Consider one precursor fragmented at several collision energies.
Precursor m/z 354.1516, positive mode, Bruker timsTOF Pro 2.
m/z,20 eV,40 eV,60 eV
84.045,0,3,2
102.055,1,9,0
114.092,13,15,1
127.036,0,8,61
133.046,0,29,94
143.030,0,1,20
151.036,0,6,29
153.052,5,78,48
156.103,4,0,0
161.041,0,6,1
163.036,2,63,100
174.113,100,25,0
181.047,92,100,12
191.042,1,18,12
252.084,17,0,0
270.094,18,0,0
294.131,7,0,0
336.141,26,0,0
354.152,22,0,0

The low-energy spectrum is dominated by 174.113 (C8H16NO3+), the high-energy spectrum by 163.036 (C10H5F2+).
Adduct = [M+H]+
Fragments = 336.141 C18H20F2NO3+; 270.094 C13H14F2NO3+; 252.084 C13H12F2NO2+; 181.047 C10H7F2O+; 174.113 C8H16NO3+; 163.036 C10H5F2+; 153.052 C9H7F2+; 151.036 C9H5F2+
Formula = C18H21F2NO4
Smiles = O=C(O)CCN(C(=O)C1CC1c1ccc(F)c(F)c1)C1CCOCC1
